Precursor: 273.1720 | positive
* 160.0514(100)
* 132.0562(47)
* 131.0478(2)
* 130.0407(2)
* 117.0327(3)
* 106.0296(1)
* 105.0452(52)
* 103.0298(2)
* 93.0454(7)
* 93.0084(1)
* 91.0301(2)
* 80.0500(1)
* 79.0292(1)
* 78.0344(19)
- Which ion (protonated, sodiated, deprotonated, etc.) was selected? [M+H]+
- Which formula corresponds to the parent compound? C15H20N4O
- Exercise: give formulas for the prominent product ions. 160.0514 C8H6N3O+; 132.0562 C7H6N3+; 78.0344 C5H4N+
- Determine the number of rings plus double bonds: 8
- Putative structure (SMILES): Cc1ccn2ncc(C(=O)N3C(C)CCC3(C)C)c2n1
- MS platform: Bruker timsTOF Pro 2
- CE: 60 eV
- Collision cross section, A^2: 163.3
